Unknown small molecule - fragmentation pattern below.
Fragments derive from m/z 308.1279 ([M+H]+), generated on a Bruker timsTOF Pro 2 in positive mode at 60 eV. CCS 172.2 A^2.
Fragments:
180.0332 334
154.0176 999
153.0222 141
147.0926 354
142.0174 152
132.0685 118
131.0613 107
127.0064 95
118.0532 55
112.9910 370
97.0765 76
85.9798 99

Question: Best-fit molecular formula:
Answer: C14H18ClN5O
Question: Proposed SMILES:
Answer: COC1CC(c2nc(C)c(C)[nH]2)N(c2ncc(Cl)cn2)C1
